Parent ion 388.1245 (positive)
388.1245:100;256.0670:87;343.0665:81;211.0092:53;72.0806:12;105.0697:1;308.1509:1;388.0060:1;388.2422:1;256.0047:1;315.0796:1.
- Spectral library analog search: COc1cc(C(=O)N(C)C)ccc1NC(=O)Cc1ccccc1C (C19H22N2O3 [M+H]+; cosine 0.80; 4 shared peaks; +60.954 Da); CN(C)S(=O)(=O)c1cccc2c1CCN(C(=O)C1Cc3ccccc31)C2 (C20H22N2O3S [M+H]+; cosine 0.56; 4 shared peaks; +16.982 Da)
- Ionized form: [M+H]+
- Neutral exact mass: 387.1172
- Best-fit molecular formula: C20H22ClN3OS
- Assign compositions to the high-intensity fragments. 343.0665 C18H16ClN2OS+; 256.0670 C11H15ClN3S+; 211.0092 C9H8ClN2S+; 72.0806 C4H10N+
- List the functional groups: amide, tertiary amine, benzene ring, thiazole, aryl chloride
- Which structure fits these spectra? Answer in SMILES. CN(C)CCN(C(=O)CCc1ccccc1)c1nc2c(Cl)cccc2s1
- Instrument: Orbitrap ID-X
- Energy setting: 20% (normalized)
